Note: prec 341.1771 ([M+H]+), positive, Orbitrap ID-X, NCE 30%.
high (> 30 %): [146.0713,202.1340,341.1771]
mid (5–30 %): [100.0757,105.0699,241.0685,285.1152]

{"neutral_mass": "340.1699", "formula": "C19H21FN4O", "precursor_ion": "C19H22FN4O+", "smiles": "CC(C)Cn1c(CCNC(=O)c2ccccc2F)nc2cccnc21", "name": "2-FLUORO-N-{2-[3-(2-METHYLPROPYL)-3H-IMIDAZO[4,5-B]PYRIDIN-2-YL]ETHYL}BENZAMIDE"}
